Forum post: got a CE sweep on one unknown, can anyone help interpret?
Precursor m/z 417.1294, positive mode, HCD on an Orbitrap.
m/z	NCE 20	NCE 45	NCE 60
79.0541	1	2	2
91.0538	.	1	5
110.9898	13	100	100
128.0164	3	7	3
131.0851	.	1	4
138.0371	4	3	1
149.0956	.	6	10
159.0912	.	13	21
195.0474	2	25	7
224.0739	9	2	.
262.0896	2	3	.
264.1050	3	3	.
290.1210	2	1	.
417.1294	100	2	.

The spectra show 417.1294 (C21H25N2O3S2+) as the strongest signal at low energy, with 110.9898 (C5H3OS+) taking its place at high energy.
ADDUCT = [M+H]+
FRAGMENTS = 195.0474 C10H11O2S+; 110.9898 C5H3OS+
FORMULA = C21H24N2O3S2
SMILES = c1ccsc1C(=O)NC1CC2CC1CN2S(=O)(=O)c1ccc2c(c1)CCCC2
